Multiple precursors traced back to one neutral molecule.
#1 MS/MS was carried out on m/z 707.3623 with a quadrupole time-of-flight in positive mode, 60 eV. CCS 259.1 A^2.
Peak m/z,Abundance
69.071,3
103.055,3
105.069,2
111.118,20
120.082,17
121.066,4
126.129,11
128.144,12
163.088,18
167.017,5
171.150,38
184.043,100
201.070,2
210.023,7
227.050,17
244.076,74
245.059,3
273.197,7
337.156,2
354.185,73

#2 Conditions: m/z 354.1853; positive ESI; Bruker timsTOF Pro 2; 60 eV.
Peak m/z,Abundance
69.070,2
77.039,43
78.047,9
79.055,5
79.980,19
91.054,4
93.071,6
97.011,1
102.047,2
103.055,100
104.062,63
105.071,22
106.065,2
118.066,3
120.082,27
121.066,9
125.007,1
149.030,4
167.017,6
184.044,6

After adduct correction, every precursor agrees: 353.1775 from 707.3623 as [2M+H]+; 353.1780 from 354.1853 as [M+H]+.
- Which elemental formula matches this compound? C17H27N3O3S
- Fragment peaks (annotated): from the [M+H]+ precursor, 120.082 C8H10N+; 105.071 C8H9+; 104.062 C8H8+; 103.055 C8H7+; 77.039 C6H5+
- Candidate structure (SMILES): N(C(=O)NC1CCCCCCC1)C(C)c1cccc(S(N)(=O)=O)c1
